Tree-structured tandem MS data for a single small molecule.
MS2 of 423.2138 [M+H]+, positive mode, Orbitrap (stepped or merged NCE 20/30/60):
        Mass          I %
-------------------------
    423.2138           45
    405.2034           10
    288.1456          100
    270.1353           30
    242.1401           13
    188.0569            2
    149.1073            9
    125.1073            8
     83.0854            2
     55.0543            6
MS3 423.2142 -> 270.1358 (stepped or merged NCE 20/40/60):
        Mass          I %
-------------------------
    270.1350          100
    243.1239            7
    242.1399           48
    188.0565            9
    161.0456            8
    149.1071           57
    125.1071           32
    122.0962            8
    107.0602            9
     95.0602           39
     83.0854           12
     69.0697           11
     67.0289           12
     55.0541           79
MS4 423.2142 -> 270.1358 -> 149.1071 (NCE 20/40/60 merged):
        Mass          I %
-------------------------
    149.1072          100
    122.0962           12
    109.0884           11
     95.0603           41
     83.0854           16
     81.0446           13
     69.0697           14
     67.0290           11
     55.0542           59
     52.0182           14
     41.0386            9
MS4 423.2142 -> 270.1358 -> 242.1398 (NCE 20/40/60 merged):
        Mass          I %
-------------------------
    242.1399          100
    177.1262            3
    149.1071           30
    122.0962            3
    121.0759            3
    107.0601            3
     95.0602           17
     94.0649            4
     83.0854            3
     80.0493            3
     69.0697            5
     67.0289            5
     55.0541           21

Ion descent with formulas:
C22H27N6O3+ -(C8H11NO2)-> C14H16N5O+ -(CO)-> C13H16N5+
Question: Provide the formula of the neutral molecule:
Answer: C22H26N6O3
Question: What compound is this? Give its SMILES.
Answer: COc1ccc(NC(=O)c2cn(-c3cc(N4CCCC(C)C4)ncn3)cn2)c(OC)c1
Question: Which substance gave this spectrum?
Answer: N-(2,4-DIMETHOXYPHENYL)-1-[6-(3-METHYLPIPERIDIN-1-YL)PYRIMIDIN-4-YL]-1H-IMIDAZOLE-4-CARBOXAMIDE
